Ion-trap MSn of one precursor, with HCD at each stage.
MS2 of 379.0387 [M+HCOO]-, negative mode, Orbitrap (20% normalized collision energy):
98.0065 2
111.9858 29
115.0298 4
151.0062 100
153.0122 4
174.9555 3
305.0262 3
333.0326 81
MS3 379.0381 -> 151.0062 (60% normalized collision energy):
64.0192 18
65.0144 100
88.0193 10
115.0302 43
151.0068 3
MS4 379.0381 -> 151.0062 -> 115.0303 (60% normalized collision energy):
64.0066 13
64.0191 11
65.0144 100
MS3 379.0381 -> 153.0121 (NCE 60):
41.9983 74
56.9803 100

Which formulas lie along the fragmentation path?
C14H12ClN6O3S- -(C8H7ClN4O2)-> C6H5N2OS-
So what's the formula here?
C13H11ClN6OS
Which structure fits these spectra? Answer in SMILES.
c1(CNC(=O)c2ccc(-n3cnnn3)cc2Cl)cnc(C)s1
